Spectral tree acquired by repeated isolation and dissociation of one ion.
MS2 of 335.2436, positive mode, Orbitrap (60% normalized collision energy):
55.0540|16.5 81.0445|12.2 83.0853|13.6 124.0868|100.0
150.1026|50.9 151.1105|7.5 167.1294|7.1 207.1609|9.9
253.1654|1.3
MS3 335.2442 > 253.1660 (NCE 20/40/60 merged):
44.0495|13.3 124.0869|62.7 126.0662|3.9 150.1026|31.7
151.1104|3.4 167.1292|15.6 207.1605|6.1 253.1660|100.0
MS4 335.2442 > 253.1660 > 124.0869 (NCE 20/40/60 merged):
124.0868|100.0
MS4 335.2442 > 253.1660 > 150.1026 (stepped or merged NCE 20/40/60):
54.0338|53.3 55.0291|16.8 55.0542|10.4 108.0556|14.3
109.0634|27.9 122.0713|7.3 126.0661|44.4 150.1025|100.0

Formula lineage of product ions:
C18H31N4O2+ -(C6H10)-> C12H21N4O2+ -(C6H11NO2)-> C6H10N3+
C18H31N4O2+ -(C6H10)-> C12H21N4O2+ -(C4H9NO2)-> C8H12N3+
{"adduct": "[M+H]+", "formula": "C18H30N4O2", "smiles": "CCC(OC1CCCCC1)C(=O)NC(C)c1nnc2n1CCCC2"}
